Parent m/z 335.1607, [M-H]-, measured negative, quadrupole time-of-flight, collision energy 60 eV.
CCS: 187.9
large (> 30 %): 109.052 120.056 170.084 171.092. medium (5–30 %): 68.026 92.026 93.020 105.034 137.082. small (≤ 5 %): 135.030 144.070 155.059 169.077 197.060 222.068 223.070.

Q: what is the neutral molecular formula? C18H20N6O
Putative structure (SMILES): c1(C)c(C(=O)NC2(c3nnc[nH]3)CCC2)ccc2cnc(C3CC3)n12
